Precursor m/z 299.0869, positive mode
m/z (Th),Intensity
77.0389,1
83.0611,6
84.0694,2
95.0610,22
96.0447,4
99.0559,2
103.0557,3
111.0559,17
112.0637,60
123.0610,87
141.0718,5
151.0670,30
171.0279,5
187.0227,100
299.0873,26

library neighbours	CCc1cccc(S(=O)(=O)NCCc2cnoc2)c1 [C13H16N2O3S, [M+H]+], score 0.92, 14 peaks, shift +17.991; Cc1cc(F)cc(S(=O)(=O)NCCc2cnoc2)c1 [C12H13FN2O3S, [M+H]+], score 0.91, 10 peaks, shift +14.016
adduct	[M+H]+
formula	C13H15FN2O3S
smiles	Cc1cc(S(=O)(=O)NCCc2cnoc2)cc(C)c1F
instrument	Bruker timsTOF Pro 2
collision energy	20 eV
